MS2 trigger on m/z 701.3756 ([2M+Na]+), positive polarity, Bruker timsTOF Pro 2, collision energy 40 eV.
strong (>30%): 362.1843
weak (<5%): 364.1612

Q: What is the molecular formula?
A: C20H25N3O2
Q: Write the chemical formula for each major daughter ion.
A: 362.1843 C20H25N3NaO2+
Q: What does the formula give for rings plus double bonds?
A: 10
